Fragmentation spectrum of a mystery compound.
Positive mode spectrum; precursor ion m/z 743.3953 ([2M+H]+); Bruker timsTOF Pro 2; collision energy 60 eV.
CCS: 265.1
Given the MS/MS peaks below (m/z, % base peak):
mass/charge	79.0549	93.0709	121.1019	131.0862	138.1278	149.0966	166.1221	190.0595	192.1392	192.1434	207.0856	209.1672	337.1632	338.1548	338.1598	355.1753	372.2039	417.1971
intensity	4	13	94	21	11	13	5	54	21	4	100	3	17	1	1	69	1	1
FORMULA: C17H24F3N5O
NAME: 9-amino-N-(2-{[4-(trifluoromethyl)pyrimidin-2-yl]amino}ethyl)bicyclo[3.3.1]nonane-3-carboxamide
SMILES: NC1C2CCCC1CC(C(=O)NCCNc1nccc(C(F)(F)F)n1)C2
